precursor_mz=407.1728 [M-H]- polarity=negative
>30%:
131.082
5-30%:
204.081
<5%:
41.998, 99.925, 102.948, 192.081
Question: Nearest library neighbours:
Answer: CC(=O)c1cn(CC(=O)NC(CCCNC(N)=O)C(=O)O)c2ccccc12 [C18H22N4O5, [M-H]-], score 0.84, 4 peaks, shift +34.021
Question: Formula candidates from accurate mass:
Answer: C14H26ClFN8O3 (+0.1 ppm), C22H24N4O4 (+0.8 ppm), C15H30ClN6O3P (-1.2 ppm), C10H24F4N10OS (+2.3 ppm); 64 CHNOPSFCl formulas within 5 ppm
Question: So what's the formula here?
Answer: C22H24N4O4
Question: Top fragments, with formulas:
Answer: 41.998 CNO-
Question: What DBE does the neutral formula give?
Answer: 13
Question: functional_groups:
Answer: carboxylic acid; amide; urea; benzene ring; indole
Question: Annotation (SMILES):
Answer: NC(=O)NCCCC(NC(=O)Cn1c(-c2ccccc2)cc2ccccc21)C(=O)O
Question: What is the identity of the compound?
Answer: EiM08-07336
Question: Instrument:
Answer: Orbitrap ID-X
Question: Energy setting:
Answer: NCE 60
